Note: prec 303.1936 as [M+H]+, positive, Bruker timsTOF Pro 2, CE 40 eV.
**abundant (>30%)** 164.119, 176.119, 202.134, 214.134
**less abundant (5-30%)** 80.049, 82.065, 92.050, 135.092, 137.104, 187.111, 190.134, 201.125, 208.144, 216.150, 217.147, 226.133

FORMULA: C15H22N6O
SMILES: CCc1cc(CC)nc(N2CC(OC)C(c3c[nH]nn3)C2)n1
NAME: 4,6-diethyl-2-[(3S,4S)-3-methoxy-4-(1H-1,2,3-triazol-4-yl)pyrrolidin-1-yl]pyrimidine
